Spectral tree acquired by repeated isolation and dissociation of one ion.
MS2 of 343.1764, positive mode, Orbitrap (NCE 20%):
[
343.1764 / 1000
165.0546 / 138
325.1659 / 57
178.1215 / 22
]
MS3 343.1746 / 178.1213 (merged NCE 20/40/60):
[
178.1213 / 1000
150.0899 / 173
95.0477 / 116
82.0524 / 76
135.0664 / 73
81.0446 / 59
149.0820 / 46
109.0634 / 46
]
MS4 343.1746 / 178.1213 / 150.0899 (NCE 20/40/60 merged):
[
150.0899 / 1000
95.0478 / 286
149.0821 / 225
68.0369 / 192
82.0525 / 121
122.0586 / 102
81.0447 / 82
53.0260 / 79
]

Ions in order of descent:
C18H23N4O3+, minus C9H9O3 gives C9H14N4+, minus C2H4 gives C7H10N4+
Ion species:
[M+H]+
What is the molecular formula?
C18H22N4O3
Assigned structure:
COc1cc(OC)cc(C(=O)NCc2ccnc(N3CCCC3)n2)c1
